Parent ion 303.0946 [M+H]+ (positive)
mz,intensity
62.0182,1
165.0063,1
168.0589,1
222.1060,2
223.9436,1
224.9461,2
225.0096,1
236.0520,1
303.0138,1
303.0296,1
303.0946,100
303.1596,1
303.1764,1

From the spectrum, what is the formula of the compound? C11H18N4O2S2
Which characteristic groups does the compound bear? sulfonamide, piperidine
Molecular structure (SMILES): NS(=O)(=O)CC1CCCN(c2nc(C3CC3)ns2)C1
MS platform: Orbitrap ID-X
CE: 20% (normalized)
